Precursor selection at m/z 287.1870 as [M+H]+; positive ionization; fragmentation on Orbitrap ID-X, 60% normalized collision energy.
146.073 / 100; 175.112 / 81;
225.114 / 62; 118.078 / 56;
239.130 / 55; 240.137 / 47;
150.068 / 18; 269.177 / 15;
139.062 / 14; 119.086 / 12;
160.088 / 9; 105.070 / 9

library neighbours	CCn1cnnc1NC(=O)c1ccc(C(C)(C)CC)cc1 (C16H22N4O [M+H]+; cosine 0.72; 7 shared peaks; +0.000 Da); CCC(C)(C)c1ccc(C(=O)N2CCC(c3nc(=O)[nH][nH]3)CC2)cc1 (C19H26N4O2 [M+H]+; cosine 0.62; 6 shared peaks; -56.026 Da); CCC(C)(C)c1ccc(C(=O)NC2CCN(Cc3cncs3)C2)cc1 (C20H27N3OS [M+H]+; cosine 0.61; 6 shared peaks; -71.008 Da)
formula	C16H22N4O
neutral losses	H2O (water) to 269.177
smiles	CCC(C)(C)c1ccc(C(=O)Nc2nc(C)n(C)n2)cc1
